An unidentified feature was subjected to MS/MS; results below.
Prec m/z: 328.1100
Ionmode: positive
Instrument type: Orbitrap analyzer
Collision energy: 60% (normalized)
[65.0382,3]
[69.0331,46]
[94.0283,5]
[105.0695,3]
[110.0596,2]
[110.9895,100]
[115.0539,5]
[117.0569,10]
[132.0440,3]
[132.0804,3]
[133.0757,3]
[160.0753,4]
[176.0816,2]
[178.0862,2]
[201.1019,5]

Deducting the [M+H]+ adduct from the precursor gives 328.1100 - 1.0073 = 327.1027 Da.
There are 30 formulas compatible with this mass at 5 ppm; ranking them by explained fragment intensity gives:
C10H14FN9OS +0.4 ppm, 100%
C17H17N3O2S -4.4 ppm, 100%
C8H19FN7O2PS -4.7 ppm, 98%
Parsimony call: C17H17N3O2S (-4.4 ppm, RDBE 11) beats C10H14FN9OS, which covers the fragments equally but needs more heteroatom kinds.
Major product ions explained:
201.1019 C12H13N2O+, loss of C5H5NOS
160.0753 C10H10NO+, loss of C7H8N2OS
132.0804 C9H10N+, loss of C8H8N2O2S
132.0440 C8H6NO+, loss of C9H12N2OS
117.0569 C8H7N+, loss of C9H11N2O2S
110.9895 C5H3OS+, loss of C12H15N3O
69.0331 C4H5O+, loss of C13H13N3OS
These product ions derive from CC(=NNC(=O)c1cccs1)c1cccc(NC(=O)C2CC2)c1, molecular formula C17H17N3O2S.
